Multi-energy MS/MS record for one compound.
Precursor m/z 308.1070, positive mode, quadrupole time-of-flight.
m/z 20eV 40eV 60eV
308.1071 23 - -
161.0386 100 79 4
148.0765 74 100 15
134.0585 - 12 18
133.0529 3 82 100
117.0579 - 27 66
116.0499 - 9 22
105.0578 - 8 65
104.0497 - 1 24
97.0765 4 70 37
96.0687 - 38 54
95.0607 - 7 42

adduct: [M+H]+
fragments: 148.0765 C9H10NO+; 133.0529 C8H7NO+; 117.0579 C8H7N+; 116.0499 C8H6N+; 105.0578 C7H7N+; 104.0497 C7H6N+; 97.0765 C5H9N2+; 96.0687 C5H8N2+
formula: C14H17N3O3S
smiles: COc1ccc2c(c1)CCN2S(=O)(=O)c1c(C)n[nH]c1C
